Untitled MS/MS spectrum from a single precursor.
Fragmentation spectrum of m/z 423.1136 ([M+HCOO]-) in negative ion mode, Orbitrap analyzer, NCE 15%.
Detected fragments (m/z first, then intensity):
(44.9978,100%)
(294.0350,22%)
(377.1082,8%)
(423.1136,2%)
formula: C17H16F6N2O
smiles: OC(c1cc(C(F)(F)F)nc2c(C(F)(F)F)cccc12)C1CCCCN1
name: mefloquine
